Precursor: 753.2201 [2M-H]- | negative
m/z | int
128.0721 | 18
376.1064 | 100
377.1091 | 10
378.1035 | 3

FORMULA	C18H20ClN3O4
SMILES	O=C(O)C1CCCN(C(=O)CCCc2nc(-c3ccc(Cl)cc3)no2)C1
INSTRUMENT	Bruker timsTOF Pro 2
COLLISION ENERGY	stepped 20/40/60 eV
CCS	263.2
